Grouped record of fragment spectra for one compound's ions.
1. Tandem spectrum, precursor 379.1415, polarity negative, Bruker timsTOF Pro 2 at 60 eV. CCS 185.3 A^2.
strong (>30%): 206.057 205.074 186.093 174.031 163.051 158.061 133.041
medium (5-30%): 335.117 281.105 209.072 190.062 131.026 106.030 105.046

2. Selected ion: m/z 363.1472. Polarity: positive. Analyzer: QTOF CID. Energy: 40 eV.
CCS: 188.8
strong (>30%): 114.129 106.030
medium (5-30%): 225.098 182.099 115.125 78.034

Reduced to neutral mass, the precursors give 380.1488 from 379.1415 as [M-H]-, 380.1505 from 363.1472 as [M+H-H2O]+.
{"formula": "C20H20N4O4", "fragments": "from the [M+H-H2O]+ precursor, 106.030 C6H4NO+; 78.034 C5H4N+", "smiles": "CC1CCN(C(=O)c2ccc3c(=O)n(C)c(=O)n(C)c3n2)c2c(O)cccc21"}
